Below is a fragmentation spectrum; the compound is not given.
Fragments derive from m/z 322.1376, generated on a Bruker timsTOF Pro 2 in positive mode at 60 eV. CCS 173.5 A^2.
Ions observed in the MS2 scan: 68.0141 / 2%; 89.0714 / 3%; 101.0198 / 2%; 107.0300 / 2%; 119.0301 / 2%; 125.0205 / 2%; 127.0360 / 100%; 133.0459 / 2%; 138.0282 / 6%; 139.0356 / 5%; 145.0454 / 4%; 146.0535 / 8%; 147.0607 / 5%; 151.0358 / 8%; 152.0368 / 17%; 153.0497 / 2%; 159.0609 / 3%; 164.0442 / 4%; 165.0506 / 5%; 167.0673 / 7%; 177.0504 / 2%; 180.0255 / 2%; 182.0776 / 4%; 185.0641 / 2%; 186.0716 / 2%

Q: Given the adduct [M+H]+, what is the neutral mass? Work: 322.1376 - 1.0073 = 321.1303 Da.
Formula: C16H17F2N3O2, +4.5 ppm, RDBE 9 (one of 40 candidates at 10 ppm).
Fragment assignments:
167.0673 C10H9F2+, loss of C6H9N3O2
165.0506 C10H7F2+, loss of C6H11N3O2
151.0358 C9H5F2+, loss of C7H13N3O2
147.0607 C10H8F+, loss of C6H10FN3O2
139.0356 C8H5F2+, loss of C8H13N3O2
138.0282 C5H4N3O2+, loss of C11H14F2
127.0360 C7H5F2+, loss of C9H13N3O2
Rough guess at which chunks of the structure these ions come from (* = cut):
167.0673 *CCCC(*)c1ccc(F)cc1F
165.0506 *CCCC(*)c1ccc(F)cc1F
151.0358 *CCC(*)c1ccc(F)cc1F
139.0356 *CC(*)c1ccc(F)cc1F
These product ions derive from COCc1nc(O)cc(N2CCCC2c2ccc(F)cc2F)n1, molecular formula C16H17F2N3O2.
Stereo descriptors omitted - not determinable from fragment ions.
